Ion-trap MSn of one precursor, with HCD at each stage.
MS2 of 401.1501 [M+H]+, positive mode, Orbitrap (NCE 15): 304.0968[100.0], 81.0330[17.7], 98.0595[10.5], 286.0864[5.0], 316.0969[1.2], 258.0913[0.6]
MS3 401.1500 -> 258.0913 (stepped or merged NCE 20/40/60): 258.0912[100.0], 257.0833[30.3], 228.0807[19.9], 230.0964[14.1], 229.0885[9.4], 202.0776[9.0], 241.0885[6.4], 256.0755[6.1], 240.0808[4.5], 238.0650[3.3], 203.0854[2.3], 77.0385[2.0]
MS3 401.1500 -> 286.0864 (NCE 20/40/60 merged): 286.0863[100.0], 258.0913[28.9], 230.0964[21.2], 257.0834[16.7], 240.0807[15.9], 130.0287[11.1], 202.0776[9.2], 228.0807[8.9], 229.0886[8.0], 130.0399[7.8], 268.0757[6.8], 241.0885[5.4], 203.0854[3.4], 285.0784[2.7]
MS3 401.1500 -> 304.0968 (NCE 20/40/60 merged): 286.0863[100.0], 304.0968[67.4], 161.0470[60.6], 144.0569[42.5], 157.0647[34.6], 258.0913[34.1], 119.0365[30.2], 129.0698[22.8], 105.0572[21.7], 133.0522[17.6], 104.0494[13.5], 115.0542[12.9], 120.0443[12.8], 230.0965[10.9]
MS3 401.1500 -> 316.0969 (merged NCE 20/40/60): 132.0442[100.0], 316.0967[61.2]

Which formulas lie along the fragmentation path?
C24H21N2O4+ -(C6H9NO3)-> C18H12NO+
C24H21N2O4+ -(C5H9NO2)-> C19H12NO2+
C24H21N2O4+ -(C5H7NO)-> C19H14NO3+
C24H21N2O4+ -(C4H7NO)-> C20H14NO3+
Q: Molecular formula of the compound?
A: C24H20N2O4
Q: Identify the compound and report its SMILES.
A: O=C(COc1ccc2ccccc2c1)Nc1ccccc1C(=O)NCc1ccco1
